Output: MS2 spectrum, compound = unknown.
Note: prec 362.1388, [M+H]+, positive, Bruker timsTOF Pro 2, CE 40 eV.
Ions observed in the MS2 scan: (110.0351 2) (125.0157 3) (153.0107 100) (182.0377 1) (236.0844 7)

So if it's [M+H]+, the molecule itself is 362.1388 - 1.0073 = 361.1315 Da.
Taking C17H20ClN5O2 from the 85 candidates at 10 ppm (+2.7 ppm error, RDBE 10).
How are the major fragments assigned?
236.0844 C13H15ClNO+, loss of C4H6N4O
153.0107 C8H6ClO+, loss of C9H15N5O
Pretty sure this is 5-amino-1-[1-(2-chloro-4-methylbenzoyl)piperidin-4-yl]-1H-imidazole-4-carboxamide, C17H20ClN5O2, SMILES c1cc(C)cc(Cl)c1C(=O)N1CCC(n2cnc(C(N)=O)c2N)CC1.
